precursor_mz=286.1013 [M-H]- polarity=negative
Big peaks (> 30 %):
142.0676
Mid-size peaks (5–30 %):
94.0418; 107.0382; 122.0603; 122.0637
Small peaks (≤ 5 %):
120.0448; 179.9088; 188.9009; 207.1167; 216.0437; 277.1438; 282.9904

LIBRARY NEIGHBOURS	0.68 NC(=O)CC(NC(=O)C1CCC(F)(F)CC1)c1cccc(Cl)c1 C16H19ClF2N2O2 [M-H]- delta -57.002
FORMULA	C12H15F2N3O3
FRAGMENTS	142.0676 C7H9FNO-; 122.0603 C7H8NO-
SMILES	O=C(O)Cn1ccc(NC(=O)C2CCC(F)(F)CC2)n1
NAME	2-[3-(4,4-difluorocyclohexaneamido)-1H-pyrazol-1-yl]acetic acid
INSTRUMENT	Bruker timsTOF Pro 2
COLLISION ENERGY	60 eV
CCS	168.8
